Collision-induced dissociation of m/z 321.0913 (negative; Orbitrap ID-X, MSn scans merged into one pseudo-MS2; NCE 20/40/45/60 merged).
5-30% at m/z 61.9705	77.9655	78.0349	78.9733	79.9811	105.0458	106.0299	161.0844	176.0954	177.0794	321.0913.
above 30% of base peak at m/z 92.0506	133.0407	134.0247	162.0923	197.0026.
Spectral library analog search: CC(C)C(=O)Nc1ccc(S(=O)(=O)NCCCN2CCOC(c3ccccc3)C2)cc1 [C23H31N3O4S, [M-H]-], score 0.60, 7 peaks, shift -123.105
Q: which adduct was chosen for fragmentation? [M-H]-
Which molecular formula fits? C15H18N2O4S
Main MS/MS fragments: 197.0026 C7H5N2O3S-; 162.0923 C10H12NO-; 92.0506 C6H6N-; 78.0349 C5H4N-; 61.9705 NOS-
Give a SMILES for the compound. CCCC(=O)Nc1ccc(S(=O)(=O)NCc2ccco2)cc1
